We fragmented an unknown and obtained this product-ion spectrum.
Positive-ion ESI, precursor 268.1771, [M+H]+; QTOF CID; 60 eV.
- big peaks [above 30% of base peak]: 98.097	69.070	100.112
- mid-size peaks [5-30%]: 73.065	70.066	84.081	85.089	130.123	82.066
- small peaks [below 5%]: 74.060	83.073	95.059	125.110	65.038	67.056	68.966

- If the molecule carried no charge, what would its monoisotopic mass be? 267.1695
- Best-matching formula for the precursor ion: C12H22N5O2+
- Product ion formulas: 100.112 C6H14N+; 98.097 C6H12N+; 85.089 C5H11N+; 84.081 C5H10N+; 69.070 C5H9+
- Formula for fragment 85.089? C5H11N+
- Single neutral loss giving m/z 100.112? C6H8N4O2
- Best-fit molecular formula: C12H21N5O2
- Rings/DBs: 5
- Anyone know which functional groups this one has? ester, methoxy, secondary amine
- Give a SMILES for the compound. COC(=O)C(NCc1nnnn1C1CC1)C(C)(C)C
